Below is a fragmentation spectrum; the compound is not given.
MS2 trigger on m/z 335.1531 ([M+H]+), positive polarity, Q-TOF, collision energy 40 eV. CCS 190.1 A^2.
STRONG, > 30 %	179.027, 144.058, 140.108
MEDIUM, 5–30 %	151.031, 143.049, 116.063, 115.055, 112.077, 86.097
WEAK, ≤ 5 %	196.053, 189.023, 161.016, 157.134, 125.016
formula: C18H23ClN2O2
smiles: O=C(NCCC(=O)N1CCCCC1)C1CC1c1cccc(Cl)c1
